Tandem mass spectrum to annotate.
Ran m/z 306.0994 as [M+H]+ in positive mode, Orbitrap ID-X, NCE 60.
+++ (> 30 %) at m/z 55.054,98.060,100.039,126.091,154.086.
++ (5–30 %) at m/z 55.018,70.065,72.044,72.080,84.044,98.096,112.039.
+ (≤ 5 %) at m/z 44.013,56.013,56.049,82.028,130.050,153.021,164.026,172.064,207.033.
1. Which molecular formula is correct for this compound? C15H16ClN3O2
2. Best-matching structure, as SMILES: O=C(CCc1nc(-c2ccc(Cl)cc2)no1)N1CCCC1
